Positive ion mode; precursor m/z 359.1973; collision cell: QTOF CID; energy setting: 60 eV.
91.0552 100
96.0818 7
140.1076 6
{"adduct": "[M+H]+", "neutral_mass": "358.1893", "formula": "C20H26N2O4", "fragments": "140.1076 C8H14NO+, 96.0818 C6H10N+, 91.0552 C7H7+", "diagnostic_ions": "91.0552 = benzyl/tropylium", "smiles": "C1C(CCC(=O)O)CCCN1C(=O)C1CC(=O)N(Cc2ccccc2)C1"}
